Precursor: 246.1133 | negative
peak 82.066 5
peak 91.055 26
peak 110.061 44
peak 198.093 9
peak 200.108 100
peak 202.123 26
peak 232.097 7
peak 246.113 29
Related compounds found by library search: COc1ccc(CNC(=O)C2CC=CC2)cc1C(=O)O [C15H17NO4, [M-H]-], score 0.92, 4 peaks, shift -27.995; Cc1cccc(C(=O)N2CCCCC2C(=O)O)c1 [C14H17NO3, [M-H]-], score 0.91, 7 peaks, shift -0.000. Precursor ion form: [M-H]-. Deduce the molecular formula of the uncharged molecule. C14H17NO3. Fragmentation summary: 202.123 C13H16NO-; 200.108 C13H14NO-; 110.061 C6H8NO-. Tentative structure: Cc1ccc(C(=O)N2CCCCC2C(=O)O)cc1. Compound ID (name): 1-(4-METHYLBENZOYL)PIPERIDINE-2-CARBOXYLIC ACID. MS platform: Orbitrap ID-X. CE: NCE 30%.
